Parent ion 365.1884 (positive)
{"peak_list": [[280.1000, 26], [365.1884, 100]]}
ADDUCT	[M+H]+
FORMULA	C19H28N2O3S
GROUPS	amide; sulfone; tertiary amine; benzene ring; piperidine; pyrrolidine
SMILES	C1CCN(C(=O)c2ccc(S(=O)(=O)CC)cc2)C1CN1CCCCC1
INSTRUMENT	Orbitrap ID-X
COLLISION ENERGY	20% (normalized)
